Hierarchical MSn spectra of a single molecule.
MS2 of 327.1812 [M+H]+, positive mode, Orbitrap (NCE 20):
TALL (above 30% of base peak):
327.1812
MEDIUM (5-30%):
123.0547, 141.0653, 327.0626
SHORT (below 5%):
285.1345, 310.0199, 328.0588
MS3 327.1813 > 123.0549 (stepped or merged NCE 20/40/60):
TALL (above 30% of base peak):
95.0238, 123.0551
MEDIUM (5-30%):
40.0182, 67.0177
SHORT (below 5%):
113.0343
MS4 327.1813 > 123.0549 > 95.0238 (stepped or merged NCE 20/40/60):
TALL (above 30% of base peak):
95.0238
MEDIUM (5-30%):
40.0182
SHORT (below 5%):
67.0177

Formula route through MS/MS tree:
C18H23N4O2+ -(C12H16N2O)-> C6H7N2O+ -(C2H4)-> C4H3N2O+
Proposed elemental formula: C18H22N4O2
Compound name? 1-ETHYL-N-(2-OXO-1-PROPYL-1,2,3,4-TETRAHYDROQUINOLIN-6-YL)-1H-PYRAZOLE-3-CARBOXAMIDE
In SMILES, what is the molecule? CCCN1C(=O)CCc2cc(NC(=O)c3ccn(CC)n3)ccc21
